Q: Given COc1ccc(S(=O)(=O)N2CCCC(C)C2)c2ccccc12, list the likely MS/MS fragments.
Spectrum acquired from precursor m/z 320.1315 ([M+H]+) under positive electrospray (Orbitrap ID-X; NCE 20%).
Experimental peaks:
98.0963 <15> C6H12N+
157.0647 <12> C11H9O+
173.0597 <25>
175.0753 <6>
221.0266 <100> C11H9O3S+
320.1309 <30> C17H22NO3S+
